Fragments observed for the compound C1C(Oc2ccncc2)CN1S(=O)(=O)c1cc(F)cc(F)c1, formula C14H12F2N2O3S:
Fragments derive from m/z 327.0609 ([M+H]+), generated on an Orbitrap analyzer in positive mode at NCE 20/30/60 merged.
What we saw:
54.0338 [84]
55.0417 [98]
96.0443 [46]
111.0240 [106]
131.0303 [385]
132.9918 [75]
141.0258 [1000]
160.9867 [120]
176.9817 [669]
232.0238 [816]
272.0189 [138]
327.0605 [767]
